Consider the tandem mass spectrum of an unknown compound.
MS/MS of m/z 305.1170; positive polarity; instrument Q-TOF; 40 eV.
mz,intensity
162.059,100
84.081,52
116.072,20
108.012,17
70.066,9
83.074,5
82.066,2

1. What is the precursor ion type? [M+H]+
2. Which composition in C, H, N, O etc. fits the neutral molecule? C12H20N2O5S
3. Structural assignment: CS(=O)(=O)N1CCCC(C(=O)N2CCCC2C(=O)O)C1
